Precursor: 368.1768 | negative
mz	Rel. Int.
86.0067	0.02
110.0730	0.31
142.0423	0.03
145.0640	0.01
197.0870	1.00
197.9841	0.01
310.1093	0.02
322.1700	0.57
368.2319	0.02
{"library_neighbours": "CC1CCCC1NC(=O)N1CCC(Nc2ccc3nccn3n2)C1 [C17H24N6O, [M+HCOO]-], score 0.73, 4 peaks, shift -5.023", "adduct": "[M+HCOO]-", "candidate_formulas": "C15H25N5OS (+1.9 ppm), C13H27FN3O3P (+3.7 ppm), C16H26N3O2P (+7.2 ppm), C19H27ClFN (-9.3 ppm); 22 CHNOPSFCl formulas within 10 ppm", "formula": "C15H25N5OS", "fragments": "322.1700 C15H24N5OS-; 197.0870 C8H13N4S-; 110.0730 C5H8N3-", "groups": "urea; piperazine", "smiles": "C(=O)(NC1CCCC1C)N1CCN(c2nc(CC)ns2)CC1", "instrument": "Bruker timsTOF Pro 2", "collision_energy": "stepped 20/40/60 eV", "ccs": "195.8"}
